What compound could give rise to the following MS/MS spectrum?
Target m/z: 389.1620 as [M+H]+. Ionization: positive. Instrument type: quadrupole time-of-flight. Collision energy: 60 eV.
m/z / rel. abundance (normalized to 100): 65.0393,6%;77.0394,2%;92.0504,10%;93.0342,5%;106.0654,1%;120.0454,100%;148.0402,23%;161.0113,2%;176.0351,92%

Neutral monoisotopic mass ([M+H]+): 389.1620 - 1.0073 = 388.1547 Da
The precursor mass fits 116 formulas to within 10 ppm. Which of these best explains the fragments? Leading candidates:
C19H21FN4O4 +0.1 ppm, 100%
C16H26Cl2N6O +0.5 ppm, 100%
C20H25N2O4P -1.2 ppm, 100%
C15H20N10OS +1.3 ppm, 100%
C22H20N4O3 +3.0 ppm, 100%
Candidate C22H20N4O3 preferred (+3.0 ppm, RDBE 15); candidates such as C19H21FN4O4 achieve the same coverage only with more heteroatom kinds.
The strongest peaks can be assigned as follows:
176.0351 C9H6NO3+, loss of C13H15N3
148.0402 C8H6NO2+, loss of C14H15N3O
120.0454 C7H6NO+, loss of C15H15N3O2
92.0504 C6H6N+, loss of C16H15N3O3
Substructures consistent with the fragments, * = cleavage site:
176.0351 *C(=O)c1cccc2c1oc(=O)n2C
148.0402 *c1cccc2c1oc(=O)n2C
Solution: 3-methyl-N-[3-(2-methylcyclopropyl)-1-phenyl-1H-pyrazol-5-yl]-2-oxo-2,3-dihydro-1,3-benzoxazole-7-carboxamide (C22H20N4O3), SMILES CC1CC1c1cc(NC(=O)c2cccc3c2oc(=O)n3C)n(-c2ccccc2)n1.
